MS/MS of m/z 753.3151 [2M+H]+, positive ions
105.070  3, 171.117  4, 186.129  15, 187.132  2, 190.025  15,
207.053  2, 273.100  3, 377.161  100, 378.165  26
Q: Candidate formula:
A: C21H20N4O3
Q: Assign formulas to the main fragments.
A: 377.161 C21H21N4O3+; 190.025 C8H4N3O3+; 186.129 C13H16N+; 171.117 C13H15+
Q: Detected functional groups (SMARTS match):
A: amide, benzene ring, pyridine, piperidine, pyrrolidine, pyrimidine
Q: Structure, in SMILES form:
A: O=C(c1cnc2[nH]c(=O)[nH]c(=O)c2c1)N1C2CCC1CC(c1ccccc1)C2
Q: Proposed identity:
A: 6-[(1R,3R,5S)-3-phenyl-8-azabicyclo[3.2.1]octane-8-carbonyl]-1H,2H,3H,4H-pyrido[2,3-d]pyrimidine-2,4-dione
Q: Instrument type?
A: Bruker timsTOF Pro 2
Q: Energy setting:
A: 60 eV
Q: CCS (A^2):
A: 261.3
